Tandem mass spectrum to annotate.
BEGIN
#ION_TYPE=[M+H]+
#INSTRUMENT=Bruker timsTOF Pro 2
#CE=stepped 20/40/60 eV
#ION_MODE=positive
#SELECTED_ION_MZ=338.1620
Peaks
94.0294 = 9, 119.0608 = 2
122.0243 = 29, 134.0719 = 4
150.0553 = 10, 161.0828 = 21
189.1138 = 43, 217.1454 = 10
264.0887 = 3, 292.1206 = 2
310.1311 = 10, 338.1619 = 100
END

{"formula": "C18H19N5O2", "smiles": "CCOc1ncccc1C(=O)Nc1cccc(-c2nncn2CC)c1"}
